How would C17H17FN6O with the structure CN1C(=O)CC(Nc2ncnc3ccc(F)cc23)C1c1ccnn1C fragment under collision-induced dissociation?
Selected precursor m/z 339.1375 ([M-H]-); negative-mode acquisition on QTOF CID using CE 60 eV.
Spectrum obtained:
m/z 135.036 intensité 999
m/z 162.046 intensité 470 C8H5FN3-
m/z 162.051 intensité 60
m/z 113.014 intensité 56
m/z 140.025 intensité 56 C8H2N3-
m/z 136.033 intensité 39
m/z 160.034 intensité 32
m/z 162.013 intensité 29
Collision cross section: 187.7
